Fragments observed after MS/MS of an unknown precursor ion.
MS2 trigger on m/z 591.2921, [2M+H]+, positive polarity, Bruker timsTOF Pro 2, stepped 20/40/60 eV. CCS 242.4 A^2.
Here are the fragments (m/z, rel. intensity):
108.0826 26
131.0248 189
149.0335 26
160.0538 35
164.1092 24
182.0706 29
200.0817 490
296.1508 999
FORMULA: C16H17N5O
GROUPS: amide, nitrile, pyridine, pyrrolidine, pyrazole
SMILES: Cc1n[nH]c(C)c1C1CCCN1C(=O)c1ccc(C#N)cn1
NAME: 6-[2-(3,5-dimethyl-1H-pyrazol-4-yl)pyrrolidine-1-carbonyl]pyridine-3-carbonitrile
